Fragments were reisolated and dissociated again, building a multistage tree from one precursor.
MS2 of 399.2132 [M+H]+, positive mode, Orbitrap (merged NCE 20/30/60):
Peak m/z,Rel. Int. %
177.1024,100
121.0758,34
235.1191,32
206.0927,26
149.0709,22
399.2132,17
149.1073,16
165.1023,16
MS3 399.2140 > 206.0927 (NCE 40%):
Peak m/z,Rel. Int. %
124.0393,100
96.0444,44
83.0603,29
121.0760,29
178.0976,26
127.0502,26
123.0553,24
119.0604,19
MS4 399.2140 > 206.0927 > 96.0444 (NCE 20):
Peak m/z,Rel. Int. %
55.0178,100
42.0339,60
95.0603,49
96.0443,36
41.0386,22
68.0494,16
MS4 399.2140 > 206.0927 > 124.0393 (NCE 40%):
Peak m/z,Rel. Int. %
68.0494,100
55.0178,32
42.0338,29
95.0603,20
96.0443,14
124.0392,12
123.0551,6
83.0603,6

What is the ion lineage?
C20H27N6O3+ -(C10H15N3O)-> C10H12N3O2+ -(C5H6N2O)-> C5H6NO+
C20H27N6O3+ -(C10H15N3O)-> C10H12N3O2+ -(C4H6N2)-> C6H6NO2+
formula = C20H26N6O3
smiles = CN1C(=O)CC(C(=O)NCc2cccnc2N2CCOCC2)C1c1nccn1C
